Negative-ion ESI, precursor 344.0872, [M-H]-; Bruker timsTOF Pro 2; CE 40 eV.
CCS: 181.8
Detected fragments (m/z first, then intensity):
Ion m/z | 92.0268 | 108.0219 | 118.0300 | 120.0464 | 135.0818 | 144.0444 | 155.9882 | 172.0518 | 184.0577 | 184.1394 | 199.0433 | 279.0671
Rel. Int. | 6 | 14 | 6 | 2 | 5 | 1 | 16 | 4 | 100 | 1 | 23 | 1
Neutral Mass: 345.0959
Precursor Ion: C14H16F2N3O3S-
Formula: C14H17F2N3O3S
Rdbe: 7
Smiles: c1c(NS(=O)(=O)c2ccc(OC(C)C)cc2)cnn1CC(F)F
